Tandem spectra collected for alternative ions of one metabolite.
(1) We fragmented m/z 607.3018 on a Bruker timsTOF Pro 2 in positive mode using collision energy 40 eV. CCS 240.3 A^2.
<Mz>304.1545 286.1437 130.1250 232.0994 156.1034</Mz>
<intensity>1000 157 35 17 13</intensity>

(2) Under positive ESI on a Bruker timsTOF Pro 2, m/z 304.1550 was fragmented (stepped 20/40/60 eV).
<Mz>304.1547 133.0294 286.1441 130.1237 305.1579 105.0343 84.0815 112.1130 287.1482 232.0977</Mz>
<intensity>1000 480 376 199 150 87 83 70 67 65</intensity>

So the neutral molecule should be 303.1473 from 607.3018 as [2M+H]+, 303.1477 from 304.1550 as [M+H]+.
FORMULA	C17H21NO4
FRAGMENTS	from the [2M+H]+ precursor, 304.1545 C17H22NO4+, 286.1437 C17H20NO3+
NAME	3-[2-(2,2-dimethyl-1,4-oxazepan-4-yl)-2-oxoethyl]-1,3-dihydro-2-benzofuran-1-one
SMILES	C1(CC(=O)N2CCCOC(C)(C)C2)OC(=O)c2ccccc21
